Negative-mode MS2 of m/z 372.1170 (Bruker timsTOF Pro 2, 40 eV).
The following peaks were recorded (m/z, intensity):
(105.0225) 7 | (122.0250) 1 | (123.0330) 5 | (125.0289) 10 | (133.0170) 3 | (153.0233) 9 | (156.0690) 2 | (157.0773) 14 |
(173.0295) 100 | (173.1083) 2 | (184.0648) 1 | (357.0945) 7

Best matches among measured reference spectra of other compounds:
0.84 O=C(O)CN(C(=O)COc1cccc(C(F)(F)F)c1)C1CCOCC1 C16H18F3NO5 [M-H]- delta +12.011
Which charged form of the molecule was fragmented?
[M-H]-
Give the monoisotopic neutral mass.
373.1238
Which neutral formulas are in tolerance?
C19H17F2N3O3 (+1.3 ppm), C18H22ClF2NO3 (-3.6 ppm), C20H24NO2PS (-6.1 ppm), C17H19N5O3S (+9.2 ppm); 102 CHNOPSFCl formulas within 10 ppm
What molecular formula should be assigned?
C19H17F2N3O3
Exercise: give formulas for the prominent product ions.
357.0945 C18H13F2N3O3-, 173.0295 C7H5F2NO2-, 157.0773 C10H9N2-, 153.0233 C7H4FNO2-
What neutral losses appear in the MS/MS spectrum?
CH3 (a methyl radical) to 357.0945
Elucidated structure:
COc1ccc(NC(=O)c2nc(-c3ccccc3)[nH]c2C)cc1OC(F)F
